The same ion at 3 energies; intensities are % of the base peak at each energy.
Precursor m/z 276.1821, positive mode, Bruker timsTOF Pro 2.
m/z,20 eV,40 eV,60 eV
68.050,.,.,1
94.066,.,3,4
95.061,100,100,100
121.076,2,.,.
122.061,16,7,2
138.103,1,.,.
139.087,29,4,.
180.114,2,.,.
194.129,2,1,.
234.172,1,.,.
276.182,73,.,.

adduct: [M+H]+
fragments: 139.087 C7H11N2O+, 122.061 C7H8NO+, 95.061 C5H7N2+
formula: C14H21N5O
smiles: c1(C)nnc(C2CCCN(Cc3ccnn3C)C2C)o1
